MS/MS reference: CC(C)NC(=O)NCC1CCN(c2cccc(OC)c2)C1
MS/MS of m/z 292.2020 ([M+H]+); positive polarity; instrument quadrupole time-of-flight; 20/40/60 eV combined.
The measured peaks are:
Intense (over 30%): [233.1289]
Moderate (5 to 30%): [134.0607	136.0766	162.0919	188.1076	190.1227	207.1496	292.2019]
Faint (up to 5%): [77.0389	107.0496	108.0575	148.0763	160.0763	174.0918	175.0993]
